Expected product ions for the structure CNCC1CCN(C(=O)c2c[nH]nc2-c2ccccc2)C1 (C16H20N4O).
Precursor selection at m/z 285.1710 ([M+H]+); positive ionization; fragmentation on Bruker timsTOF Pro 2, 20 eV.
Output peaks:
84.081 4
115.124 53
141.103 7
171.056 100
285.171 71
Ion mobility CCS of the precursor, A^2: 164.9
